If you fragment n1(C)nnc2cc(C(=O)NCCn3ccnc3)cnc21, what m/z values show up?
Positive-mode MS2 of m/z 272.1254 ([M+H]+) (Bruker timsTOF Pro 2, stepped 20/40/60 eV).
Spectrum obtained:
133.041	100
176.083	73
204.089	71
105.045	22
69.045	16
78.034	15
106.029	13
118.017	12
161.059	11
107.061	5
272.125	5
64.019	5
